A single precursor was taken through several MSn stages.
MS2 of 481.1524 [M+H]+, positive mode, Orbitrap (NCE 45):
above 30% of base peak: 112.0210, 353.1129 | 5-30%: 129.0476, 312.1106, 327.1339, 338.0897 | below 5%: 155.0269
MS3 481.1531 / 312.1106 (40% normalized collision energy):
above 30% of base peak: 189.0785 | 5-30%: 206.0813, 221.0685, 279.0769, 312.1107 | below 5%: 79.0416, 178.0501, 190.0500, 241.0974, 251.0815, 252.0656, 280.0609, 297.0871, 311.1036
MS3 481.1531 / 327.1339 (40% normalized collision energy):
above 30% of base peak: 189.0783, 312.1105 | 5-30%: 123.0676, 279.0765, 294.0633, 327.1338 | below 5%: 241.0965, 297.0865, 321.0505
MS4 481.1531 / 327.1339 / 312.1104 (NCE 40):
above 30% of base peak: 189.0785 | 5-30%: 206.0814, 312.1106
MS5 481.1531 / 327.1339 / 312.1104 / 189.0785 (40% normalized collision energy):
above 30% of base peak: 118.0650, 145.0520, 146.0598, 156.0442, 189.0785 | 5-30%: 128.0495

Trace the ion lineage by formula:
C24H25N4O5S+, minus C7H9N2OS gives C17H16N2O4+
C24H25N4O5S+, minus C6H6N2OS gives C18H19N2O4+, minus CH3 gives C17H16N2O4+, minus C6H5NO2 gives C11H11NO2+
Chemical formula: C24H24N4O5S
Compound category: Organooxygen compounds / Ethers
Molecular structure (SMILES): COc1cc(Oc2ccnc3cc(OC)c(OC)cc23)ccc1NC(=O)NC(C)c1nccs1
